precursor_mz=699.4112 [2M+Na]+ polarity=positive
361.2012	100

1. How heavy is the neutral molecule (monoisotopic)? 338.2107
2. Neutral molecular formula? C20H26N4O
3. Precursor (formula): C40H52N8NaO2+
4. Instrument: Bruker timsTOF Pro 2
5. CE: 20 eV
6. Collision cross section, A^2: 259.6
